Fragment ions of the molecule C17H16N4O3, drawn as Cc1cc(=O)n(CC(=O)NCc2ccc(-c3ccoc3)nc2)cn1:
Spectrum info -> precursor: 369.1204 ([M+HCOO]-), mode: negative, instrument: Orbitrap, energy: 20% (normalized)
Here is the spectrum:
strong (>30%): 323.1149 [C17H15N4O3-]
medium (5-30%): 109.0402 [C5H5N2O-] 123.0558 [C6H7N2O-]
weak (<5%): 44.9976 199.0505 [C11H7N2O2-]
